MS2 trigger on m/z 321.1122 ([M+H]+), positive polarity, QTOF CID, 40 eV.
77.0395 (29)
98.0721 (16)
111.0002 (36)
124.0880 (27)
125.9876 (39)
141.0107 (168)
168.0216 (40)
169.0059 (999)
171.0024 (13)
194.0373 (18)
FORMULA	C15H17ClN4O2
FRAGMENTS	169.0059 C8H6ClO2+, 168.0216 C8H7ClNO+, 141.0107 C7H6ClO+
SMILES	COc1cc(C(=O)N2CC(n3nc(C)nc3C)C2)ccc1Cl
NAME	1-[1-(4-chloro-3-methoxybenzoyl)azetidin-3-yl]-3,5-dimethyl-1H-1,2,4-triazole
